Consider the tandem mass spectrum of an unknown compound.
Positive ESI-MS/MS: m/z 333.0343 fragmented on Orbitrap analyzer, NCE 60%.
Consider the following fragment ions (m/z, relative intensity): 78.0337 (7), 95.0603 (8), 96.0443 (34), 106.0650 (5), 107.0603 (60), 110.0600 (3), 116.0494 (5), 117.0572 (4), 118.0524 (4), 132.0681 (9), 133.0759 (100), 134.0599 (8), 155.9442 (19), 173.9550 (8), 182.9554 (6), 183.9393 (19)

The [M+H]+ assignment implies a neutral mass of 333.0343 - 1.0073 = 332.0270 Da.
Allowing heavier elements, C14H13BrN4O fits at -0.8 ppm (RDBE 10).
Interpreting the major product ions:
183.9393 C6H3BrNO+, loss of C8H11N3
155.9442 C5H3BrN+, loss of C9H11N3O
133.0759 C8H9N2+, loss of C6H5BrN2O
132.0681 C8H8N2+, loss of C6H6BrN2O
107.0603 C6H7N2+, loss of C8H7BrN2O
Likely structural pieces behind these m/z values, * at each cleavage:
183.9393 *C(=O)c1cncc(Br)c1
155.9442 *c1cncc(Br)c1
133.0759 *C1CN(c2ccccn2)C1
132.0681 *C1CN(c2ccccn2)C1
Structure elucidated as O=C(NC1CN(c2ccccn2)C1)c1cncc(Br)c1; its formula is C14H13BrN4O.
